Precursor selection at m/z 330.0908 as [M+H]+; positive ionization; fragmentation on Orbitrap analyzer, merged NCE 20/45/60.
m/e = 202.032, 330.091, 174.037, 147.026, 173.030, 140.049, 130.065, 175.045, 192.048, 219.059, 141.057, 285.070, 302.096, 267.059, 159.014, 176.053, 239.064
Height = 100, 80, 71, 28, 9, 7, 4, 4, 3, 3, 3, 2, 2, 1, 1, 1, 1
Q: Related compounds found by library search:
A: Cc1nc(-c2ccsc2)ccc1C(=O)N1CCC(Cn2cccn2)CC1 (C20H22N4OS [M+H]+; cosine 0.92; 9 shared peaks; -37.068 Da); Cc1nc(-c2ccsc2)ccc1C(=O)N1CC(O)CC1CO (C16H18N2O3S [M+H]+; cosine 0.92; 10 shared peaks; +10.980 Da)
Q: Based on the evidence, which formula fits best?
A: C16H15N3O3S
Q: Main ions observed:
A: 202.032 C11H8NOS+, 175.045 C10H9NS+, 174.037 C10H8NS+, 173.030 C10H7NS+
Q: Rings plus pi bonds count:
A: 11
Q: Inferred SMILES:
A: Cc1nc(-c2cccs2)ccc1C(=O)NC1CCC(=O)NC1=O
